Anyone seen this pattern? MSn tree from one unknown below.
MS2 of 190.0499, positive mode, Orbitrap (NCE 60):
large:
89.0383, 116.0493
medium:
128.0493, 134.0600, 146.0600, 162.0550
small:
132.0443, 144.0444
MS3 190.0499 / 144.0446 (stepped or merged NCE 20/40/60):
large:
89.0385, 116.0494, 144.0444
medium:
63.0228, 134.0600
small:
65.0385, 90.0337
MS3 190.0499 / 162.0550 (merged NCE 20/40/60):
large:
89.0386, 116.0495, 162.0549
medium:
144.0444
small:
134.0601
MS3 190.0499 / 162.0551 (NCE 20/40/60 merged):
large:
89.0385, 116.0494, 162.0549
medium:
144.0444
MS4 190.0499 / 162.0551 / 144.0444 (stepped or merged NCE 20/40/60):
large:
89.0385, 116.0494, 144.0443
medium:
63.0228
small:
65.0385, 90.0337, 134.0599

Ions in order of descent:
C10H8NO3+, minus CH2O2 gives C9H6NO+
C10H8NO3+, minus CO gives C9H8NO2+, minus H2O gives C9H6NO+
{"adduct": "[M+H]+", "formula": "C10H7NO3", "smiles": "c1(O)c(C(=O)O)ncc2ccccc12"}
